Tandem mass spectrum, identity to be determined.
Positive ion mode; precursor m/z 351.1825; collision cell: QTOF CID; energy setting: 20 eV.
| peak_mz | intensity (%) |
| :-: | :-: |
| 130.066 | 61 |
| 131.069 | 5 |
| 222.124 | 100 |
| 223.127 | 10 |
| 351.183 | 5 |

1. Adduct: [M+H]+
2. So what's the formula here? C20H22N4O2
3. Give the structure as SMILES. O=C(O)c1cccnc1CN1CCN(Cc2cc3ccccc3[nH]2)CC1
